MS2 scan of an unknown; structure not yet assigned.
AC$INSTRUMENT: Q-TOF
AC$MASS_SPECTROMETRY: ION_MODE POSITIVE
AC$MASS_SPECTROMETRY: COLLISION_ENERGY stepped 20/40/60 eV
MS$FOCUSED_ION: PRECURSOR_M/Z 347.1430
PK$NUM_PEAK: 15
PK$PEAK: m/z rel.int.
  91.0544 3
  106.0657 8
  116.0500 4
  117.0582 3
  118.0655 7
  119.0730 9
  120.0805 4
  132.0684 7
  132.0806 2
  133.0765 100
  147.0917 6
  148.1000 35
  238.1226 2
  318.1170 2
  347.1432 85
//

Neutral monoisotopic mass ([M+H]+): 347.1430 - 1.0073 = 346.1357 Da
Elemental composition C18H22N2O3S (+1.8 ppm, RDBE 9), picked from 78 formulas within 10 ppm.
Peak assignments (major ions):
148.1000 C9H12N2+, loss of C9H11O3S
147.0917 C9H11N2+, loss of C9H12O3S
133.0765 C8H9N2+, loss of C10H14O3S
132.0684 C8H8N2+, loss of C10H15O3S
120.0805 C8H10N+, loss of C10H13NO3S
119.0730 C8H9N+, loss of C10H14NO3S
118.0655 C8H8N+, loss of C10H15NO3S
116.0500 C8H6N+, loss of C10H17NO3S
106.0657 C7H8N+, loss of C11H15NO3S
Solution: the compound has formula C18H22N2O3S and SMILES COc1c(C)cc(S(=O)(=O)Nc2cccc3c2CN(C)C3)cc1C.
